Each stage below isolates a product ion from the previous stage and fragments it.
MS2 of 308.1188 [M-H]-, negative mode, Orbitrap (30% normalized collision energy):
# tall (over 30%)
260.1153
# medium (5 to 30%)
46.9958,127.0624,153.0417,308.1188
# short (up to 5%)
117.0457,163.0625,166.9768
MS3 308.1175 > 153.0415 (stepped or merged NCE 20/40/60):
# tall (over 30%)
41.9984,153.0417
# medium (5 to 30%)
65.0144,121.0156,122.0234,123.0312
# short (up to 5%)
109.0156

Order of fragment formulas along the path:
C13H18N5O2S- -(C8H13NS)-> C5H5N4O2-
Question: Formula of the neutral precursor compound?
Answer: C13H19N5O2S
Question: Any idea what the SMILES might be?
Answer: COCc1nc(NC(=O)C(CCSC)n2cccc2)n[nH]1
